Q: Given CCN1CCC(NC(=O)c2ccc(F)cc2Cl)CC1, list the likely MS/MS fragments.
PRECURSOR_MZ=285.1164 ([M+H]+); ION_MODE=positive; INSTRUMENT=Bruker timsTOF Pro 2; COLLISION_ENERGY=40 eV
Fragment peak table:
{69.070, 3}, {84.081, 24}, {110.097, 5}, {112.112, 100}, {128.990, 6}, {156.986, 60}
CCS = 161.8
